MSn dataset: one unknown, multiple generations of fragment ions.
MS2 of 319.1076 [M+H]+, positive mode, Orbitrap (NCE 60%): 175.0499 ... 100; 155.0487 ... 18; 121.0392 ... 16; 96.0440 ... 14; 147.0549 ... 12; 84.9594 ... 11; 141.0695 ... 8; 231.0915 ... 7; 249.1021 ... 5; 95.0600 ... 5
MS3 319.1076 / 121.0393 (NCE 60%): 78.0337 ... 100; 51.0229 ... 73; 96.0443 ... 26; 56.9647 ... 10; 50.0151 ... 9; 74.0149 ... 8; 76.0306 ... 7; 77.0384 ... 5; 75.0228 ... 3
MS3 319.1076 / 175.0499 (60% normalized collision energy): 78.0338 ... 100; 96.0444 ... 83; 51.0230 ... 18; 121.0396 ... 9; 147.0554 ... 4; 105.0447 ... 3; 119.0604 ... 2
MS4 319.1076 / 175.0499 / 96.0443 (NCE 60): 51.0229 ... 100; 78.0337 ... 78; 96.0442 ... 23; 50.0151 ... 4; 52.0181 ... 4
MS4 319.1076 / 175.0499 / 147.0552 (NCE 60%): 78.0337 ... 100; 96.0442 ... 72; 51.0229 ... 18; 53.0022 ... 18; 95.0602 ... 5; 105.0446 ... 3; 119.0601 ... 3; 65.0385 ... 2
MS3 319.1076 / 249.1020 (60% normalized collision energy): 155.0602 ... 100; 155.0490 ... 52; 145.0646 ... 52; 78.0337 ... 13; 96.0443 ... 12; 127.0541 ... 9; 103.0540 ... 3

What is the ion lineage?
C19H15N2O3+, minus C13H10O2 gives C6H5N2O+
C19H15N2O3+, minus C10H8O gives C9H7N2O2+, minus CO gives C8H7N2O+
C19H15N2O3+, minus C3H2O2 gives C16H13N2O+
1. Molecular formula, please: C19H14N2O3
2. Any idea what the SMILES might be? O=C1CC2c3ccccc3C1C1C(=O)N(c3cccnc3)C(=O)C21
